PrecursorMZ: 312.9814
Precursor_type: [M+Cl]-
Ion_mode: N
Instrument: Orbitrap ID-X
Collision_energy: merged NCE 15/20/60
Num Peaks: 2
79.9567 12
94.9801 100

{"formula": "C6H14O8S2", "class": "Organic acids and derivatives > Organic sulfonic acids and derivatives > Organosulfonic acids and derivatives", "name": "Treosulfan", "smiles": "CS(=O)(=O)OCC(O)C(O)COS(C)(=O)=O"}
